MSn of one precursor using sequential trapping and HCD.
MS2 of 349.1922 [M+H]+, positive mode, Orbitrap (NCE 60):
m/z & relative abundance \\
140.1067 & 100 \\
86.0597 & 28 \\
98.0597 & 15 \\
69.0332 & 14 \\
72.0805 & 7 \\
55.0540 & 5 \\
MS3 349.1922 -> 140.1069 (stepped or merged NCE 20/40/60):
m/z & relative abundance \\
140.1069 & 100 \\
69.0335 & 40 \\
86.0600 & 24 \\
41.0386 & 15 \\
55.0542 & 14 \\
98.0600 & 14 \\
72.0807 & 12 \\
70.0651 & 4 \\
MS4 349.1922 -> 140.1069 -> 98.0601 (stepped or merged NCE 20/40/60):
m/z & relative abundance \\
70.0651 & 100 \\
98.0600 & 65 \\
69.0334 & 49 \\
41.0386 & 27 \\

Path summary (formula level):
C19H26FN2O3+ -(C11H12FNO2)-> C8H14NO+ -(C3H6)-> C5H8NO+
Which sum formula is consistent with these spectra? C19H25FN2O3. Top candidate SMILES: c1(F)cccc(C2CN(C(=O)C(C(C)C)N3CCCC3=O)CCO2)c1.
